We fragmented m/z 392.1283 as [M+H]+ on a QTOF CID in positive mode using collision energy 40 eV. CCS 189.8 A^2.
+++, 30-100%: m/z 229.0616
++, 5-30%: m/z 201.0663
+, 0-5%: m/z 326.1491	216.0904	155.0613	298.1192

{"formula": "C18H21N3O5S", "fragments": "326.1491 C18H20N3O3+, 229.0616 C12H9N2O3+, 201.0663 C11H9N2O2+", "name": "1-{4-[(1,1-dioxo-1lambda6-thiolan-3-yl)(ethyl)carbamoyl]phenyl}-5-methyl-1H-pyrazole-4-carboxylic acid", "smiles": "CCN(C(=O)c1ccc(-n2ncc(C(=O)O)c2C)cc1)C1CCS(=O)(=O)C1"}
